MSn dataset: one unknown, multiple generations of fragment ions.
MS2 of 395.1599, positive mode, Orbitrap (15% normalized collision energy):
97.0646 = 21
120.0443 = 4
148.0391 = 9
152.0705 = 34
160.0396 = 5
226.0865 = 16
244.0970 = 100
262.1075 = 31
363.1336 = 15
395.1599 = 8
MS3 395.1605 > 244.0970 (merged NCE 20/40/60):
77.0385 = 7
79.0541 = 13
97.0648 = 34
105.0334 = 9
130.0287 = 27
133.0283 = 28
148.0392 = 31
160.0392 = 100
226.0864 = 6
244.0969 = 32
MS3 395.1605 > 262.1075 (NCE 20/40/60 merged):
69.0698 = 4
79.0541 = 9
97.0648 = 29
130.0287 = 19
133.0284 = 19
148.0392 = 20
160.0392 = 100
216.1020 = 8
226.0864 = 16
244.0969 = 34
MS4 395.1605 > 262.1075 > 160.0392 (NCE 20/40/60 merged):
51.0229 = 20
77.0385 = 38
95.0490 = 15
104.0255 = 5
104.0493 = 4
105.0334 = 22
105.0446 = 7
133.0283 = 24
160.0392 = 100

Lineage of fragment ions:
C22H23N2O5+ -(C8H9NO2)-> C14H14NO3+
{"adduct": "[M+H]+", "formula": "C22H22N2O5", "smiles": "COC(=O)c1ccc(NC(=O)CCCCCN2C(=O)c3ccccc3C2=O)cc1"}
